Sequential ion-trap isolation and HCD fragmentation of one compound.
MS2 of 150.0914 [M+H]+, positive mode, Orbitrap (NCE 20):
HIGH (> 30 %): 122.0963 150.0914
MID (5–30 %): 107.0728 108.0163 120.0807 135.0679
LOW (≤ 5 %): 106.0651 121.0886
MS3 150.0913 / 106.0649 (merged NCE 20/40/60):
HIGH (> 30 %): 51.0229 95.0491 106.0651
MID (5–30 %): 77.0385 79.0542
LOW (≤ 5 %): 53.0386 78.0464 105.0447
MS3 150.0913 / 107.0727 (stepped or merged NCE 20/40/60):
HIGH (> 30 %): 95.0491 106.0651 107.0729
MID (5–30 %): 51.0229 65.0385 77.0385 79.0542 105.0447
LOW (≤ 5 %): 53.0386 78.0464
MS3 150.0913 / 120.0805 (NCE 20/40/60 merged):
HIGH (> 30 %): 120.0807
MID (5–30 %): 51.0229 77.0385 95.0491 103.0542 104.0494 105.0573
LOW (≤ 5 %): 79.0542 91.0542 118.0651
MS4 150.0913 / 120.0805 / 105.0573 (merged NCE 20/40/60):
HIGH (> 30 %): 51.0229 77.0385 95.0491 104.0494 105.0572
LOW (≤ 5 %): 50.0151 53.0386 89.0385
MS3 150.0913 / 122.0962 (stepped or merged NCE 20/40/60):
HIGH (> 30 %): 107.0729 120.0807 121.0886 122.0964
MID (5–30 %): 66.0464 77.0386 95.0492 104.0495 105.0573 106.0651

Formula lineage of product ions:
C9H12NO+, minus C2H4O gives C7H8N+
C9H12NO+, minus C2H3O gives C7H9N+
C9H12NO+, minus CH2O gives C8H10N+, minus CH3 gives C7H7N+
C9H12NO+, minus CO gives C8H12N+
formula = C9H11NO
smiles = CN(C)c1ccc(C=O)cc1
name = 4-(DIMETHYLAMINO)BENZALDEHYDE
